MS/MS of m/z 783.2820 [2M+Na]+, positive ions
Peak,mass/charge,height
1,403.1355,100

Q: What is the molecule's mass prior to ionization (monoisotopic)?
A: 380.1460
Q: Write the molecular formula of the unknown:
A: C18H19F3N4O2
Q: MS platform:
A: Bruker timsTOF Pro 2
Q: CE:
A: 20 eV
Q: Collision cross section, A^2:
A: 268.4
